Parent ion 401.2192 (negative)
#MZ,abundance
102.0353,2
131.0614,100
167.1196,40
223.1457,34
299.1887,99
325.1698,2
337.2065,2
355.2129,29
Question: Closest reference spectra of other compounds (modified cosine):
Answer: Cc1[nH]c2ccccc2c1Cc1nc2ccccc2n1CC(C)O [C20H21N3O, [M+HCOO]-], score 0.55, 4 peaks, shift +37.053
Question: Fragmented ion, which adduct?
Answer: [M+HCOO]-
Question: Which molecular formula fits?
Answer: C20H28N4O2
Question: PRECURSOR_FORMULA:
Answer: C21H29N4O4-
Question: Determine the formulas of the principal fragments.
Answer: 299.1887 C17H23N4O-, 167.1196 C9H15N2O-, 131.0614 C8H7N2-
Question: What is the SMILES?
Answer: CCC(=O)N1CCCC(C(=O)NC(C)(C)c2nc3ccccc3n2C)C1
Question: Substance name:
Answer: N-[2-(1-methyl-1H-1,3-benzodiazol-2-yl)propan-2-yl]-1-propanoylpiperidine-3-carboxamide
Question: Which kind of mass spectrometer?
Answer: Bruker timsTOF Pro 2
Question: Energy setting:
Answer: 40 eV
Question: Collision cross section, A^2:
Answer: 200.7
